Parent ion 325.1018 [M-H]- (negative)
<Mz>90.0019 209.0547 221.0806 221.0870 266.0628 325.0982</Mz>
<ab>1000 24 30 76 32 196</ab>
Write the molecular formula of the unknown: C18H18N2O2S. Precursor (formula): C18H17N2O2S-. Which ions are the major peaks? 266.0628 C16H12NOS-; 90.0019 C2H4NOS-. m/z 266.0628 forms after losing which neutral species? C2H5NO. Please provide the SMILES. CN(C(=O)CSCC(N)=O)C1c2ccccc2-c2ccccc21. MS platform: Bruker timsTOF Pro 2. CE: 20/40/60 eV combined. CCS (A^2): 174.7.
